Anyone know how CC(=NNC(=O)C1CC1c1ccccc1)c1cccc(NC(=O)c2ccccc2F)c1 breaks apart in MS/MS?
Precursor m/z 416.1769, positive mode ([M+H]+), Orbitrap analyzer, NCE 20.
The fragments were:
{272.120 [100](C15H15FN3O+) 416.177 [55](C25H23FN3O2+) 145.065 [45](C10H9O+) 255.093 [19](C15H12FN2O+) 117.070 [8](C9H9+) 257.109 [6](C15H14FN2O+) 345.140 [3] 160.075 [3](C10H10NO+) 132.081 [2](C9H10N+) 123.024 [2](C7H4FO+)}
